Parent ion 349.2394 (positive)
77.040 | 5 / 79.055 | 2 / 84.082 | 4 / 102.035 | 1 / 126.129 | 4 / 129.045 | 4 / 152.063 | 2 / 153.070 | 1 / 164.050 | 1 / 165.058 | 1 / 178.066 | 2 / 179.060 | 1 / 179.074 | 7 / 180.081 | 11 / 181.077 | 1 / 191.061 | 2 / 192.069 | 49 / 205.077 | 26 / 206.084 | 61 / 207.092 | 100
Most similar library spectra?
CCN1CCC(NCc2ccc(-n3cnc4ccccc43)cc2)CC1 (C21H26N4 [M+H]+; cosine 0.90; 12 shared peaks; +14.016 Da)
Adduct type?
[M+H]+
Formulas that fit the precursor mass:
C22H28N4 (+2.1 ppm), C18H33FO5 (+2.6 ppm), C20H38Cl2 (-8.4 ppm); 21 CHNOPSFCl formulas within 10 ppm
Molecular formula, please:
C22H28N4
Precursor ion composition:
C22H29N4+
Identify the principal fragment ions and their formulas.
207.092 C14H11N2+, 206.084 C14H10N2+, 192.069 C13H8N2+
Anyone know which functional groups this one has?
secondary amine, tertiary amine, benzene ring, piperidine, imidazole
Structure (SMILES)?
C(C)(C)N1CCC(NCc2ccc(-n3cnc4ccccc43)cc2)CC1
Title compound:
N-{[4-(1H-1,3-benzodiazol-1-yl)phenyl]methyl}-1-(propan-2-yl)piperidin-4-amine
Which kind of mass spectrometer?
Bruker timsTOF Pro 2
Collision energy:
60 eV
Collision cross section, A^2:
194.2
